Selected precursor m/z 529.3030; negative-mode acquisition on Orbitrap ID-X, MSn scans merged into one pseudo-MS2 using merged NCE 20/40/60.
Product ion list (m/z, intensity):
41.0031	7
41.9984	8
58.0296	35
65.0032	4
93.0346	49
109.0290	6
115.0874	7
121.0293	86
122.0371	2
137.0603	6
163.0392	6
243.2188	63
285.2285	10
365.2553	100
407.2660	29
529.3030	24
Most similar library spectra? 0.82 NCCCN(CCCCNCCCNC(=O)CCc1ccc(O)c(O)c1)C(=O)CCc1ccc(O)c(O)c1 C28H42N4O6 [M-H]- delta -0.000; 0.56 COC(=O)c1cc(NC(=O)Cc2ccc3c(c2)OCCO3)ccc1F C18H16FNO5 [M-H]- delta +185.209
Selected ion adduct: [M-H]-
What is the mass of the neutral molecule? 530.3104
Formulas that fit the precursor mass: C24H47FO11 (+0.1 ppm), C28H42N4O6 (-0.3 ppm), C21H48ClN6O5P (-1.8 ppm), C25H49ClF2N2O3S (-3.3 ppm); 90 CHNOPSFCl formulas within 5 ppm
Give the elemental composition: C28H42N4O6
Product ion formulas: 407.2660 C21H35N4O4-, 365.2553 C19H33N4O3-, 285.2285 C14H29N4O2-, 243.2188 C12H27N4O-, 121.0293 C7H5O2-, 93.0346 C6H5O-, 58.0296 C2H4NO-, 41.9984 CNO-
Hallmark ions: 41.9984 = cyanate
Is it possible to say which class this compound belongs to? Benzenoids / Phenols
SMILES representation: O=C(CCc1ccc(O)c(O)c1)NCCCNCCCCNCCCNC(=O)CCc1ccc(O)c(O)c1
Substance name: Kukoamine A
